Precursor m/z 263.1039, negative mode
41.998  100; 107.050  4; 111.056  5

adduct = [M-H]-
neutral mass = 264.1110
formula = C13H16N2O4
diagnostic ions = 41.998 = cyanate
groups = carboxylic acid, secondary amine, carbamate, benzene ring, piperazine
smiles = O=C(O)C1CN(C(=O)OCc2ccccc2)CCN1
instrument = Orbitrap ID-X
collision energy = 60% (normalized)
